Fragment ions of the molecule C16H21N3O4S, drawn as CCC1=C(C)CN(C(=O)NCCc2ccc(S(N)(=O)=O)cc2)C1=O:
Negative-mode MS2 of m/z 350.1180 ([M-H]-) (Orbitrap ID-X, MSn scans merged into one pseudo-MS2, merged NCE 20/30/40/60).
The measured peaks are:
    41.998;37 = CNO-
    61.970;9 = NOS-
    63.962;13 = O2S-
    77.965;5 = NO2S-
    78.973;9 = HNO2S-
    79.981;12 = H2NO2S-
    169.020;8 = C7H7NO2S-
    225.033;100 = C9H9N2O3S-
